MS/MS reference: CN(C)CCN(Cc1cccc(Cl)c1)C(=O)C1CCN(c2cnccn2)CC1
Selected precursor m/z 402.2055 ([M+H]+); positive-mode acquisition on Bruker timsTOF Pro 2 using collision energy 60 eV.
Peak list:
89.0391	7
98.0605	5
99.0001	4
108.0561	4
111.0683	3
125.0157	100
134.0716	3
160.0874	11
